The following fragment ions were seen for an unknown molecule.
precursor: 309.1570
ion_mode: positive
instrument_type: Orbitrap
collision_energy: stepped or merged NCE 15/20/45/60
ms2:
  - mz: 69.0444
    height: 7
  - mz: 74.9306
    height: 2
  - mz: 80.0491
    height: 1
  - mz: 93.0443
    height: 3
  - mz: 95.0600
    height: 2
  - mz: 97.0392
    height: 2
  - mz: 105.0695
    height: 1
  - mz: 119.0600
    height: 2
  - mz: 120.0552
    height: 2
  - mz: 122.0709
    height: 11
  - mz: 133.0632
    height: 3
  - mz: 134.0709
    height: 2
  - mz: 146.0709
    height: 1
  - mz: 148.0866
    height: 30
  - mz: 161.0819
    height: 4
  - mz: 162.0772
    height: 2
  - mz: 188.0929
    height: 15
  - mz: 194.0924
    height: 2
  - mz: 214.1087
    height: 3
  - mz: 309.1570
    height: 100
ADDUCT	[M+H]+
PRECURSOR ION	C15H17N8+
FRAGMENTS	188.0929 C9H10N5+; 148.0866 C8H10N3+; 122.0709 C6H8N3+
FORMULA	C15H16N8
RDBE	12
SMILES	c1cnc(N2CCN(c3cc(-n4ccnc4)ncn3)CC2)nc1
NAME	4-(1H-imidazol-1-yl)-6-[4-(pyrimidin-2-yl)piperazin-1-yl]pyrimidine
